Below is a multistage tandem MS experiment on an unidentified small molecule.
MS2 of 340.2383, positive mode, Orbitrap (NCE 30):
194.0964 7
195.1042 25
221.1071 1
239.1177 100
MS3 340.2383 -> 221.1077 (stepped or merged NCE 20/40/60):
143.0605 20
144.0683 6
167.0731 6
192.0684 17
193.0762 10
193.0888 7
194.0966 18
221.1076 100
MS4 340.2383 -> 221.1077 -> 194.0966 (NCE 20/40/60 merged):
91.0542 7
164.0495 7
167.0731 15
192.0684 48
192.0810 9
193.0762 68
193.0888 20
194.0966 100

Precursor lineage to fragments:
C21H30N3O+ -(C6H17NO)-> C15H13N2+ -(CHN)-> C14H12N+
Q: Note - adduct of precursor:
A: [M+H]+
Q: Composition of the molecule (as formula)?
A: C21H29N3O
Q: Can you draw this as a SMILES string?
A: CC(C)N(CCC(C(N)=O)(c1ccccc1)c1ccccn1)C(C)C
Q: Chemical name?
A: disopyramide
